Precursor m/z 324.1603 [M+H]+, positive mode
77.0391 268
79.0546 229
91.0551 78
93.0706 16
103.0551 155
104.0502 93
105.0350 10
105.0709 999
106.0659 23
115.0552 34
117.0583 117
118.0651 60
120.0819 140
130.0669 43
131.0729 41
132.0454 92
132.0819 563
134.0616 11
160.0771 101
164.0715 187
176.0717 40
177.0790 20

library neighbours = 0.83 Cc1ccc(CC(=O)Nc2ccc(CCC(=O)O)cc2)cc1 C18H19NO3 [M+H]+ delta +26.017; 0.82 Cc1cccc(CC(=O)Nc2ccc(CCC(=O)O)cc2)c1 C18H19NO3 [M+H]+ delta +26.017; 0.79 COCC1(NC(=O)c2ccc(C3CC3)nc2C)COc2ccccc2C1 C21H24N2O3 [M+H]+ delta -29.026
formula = C20H21NO3
fragments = 164.0715 C9H10NO2+; 132.0819 C9H10N+; 120.0819 C8H10N+; 117.0583 C8H7N+; 105.0709 C8H9+; 103.0551 C8H7+; 79.0546 C6H7+; 77.0391 C6H5+
diagnostic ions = 91.0551 = benzyl/tropylium; 77.0391 = phenyl
smiles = COC(=O)c1cccc2c1CCCN2C(=O)Cc1ccc(C)cc1
instrument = Bruker timsTOF Pro 2
collision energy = 60 eV
ccs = 180.4
